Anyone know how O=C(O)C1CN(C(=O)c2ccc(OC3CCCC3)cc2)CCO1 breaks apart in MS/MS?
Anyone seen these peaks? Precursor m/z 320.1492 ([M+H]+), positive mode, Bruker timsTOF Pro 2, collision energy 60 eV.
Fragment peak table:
mass/charge	Abundance	assignment
65.0388	11	C5H5+
93.0340	59	C6H5O+
121.0289	100	C7H5O2+
CCS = 180.2
